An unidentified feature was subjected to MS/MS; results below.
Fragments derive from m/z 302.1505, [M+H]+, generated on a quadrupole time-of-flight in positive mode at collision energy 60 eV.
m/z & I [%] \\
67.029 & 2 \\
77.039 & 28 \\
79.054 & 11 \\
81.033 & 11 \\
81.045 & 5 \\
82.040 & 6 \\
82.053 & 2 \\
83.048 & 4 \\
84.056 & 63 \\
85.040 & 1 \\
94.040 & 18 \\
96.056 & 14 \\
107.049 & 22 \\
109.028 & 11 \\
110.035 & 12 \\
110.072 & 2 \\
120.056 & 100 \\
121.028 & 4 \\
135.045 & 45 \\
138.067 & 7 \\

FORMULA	C16H19N3O3
SMILES	N(C(=O)C1COc2ccccc2O1)c1ccnn1CC(C)C
NAME	N-[1-(2-methylpropyl)-1H-pyrazol-5-yl]-2,3-dihydro-1,4-benzodioxine-2-carboxamide
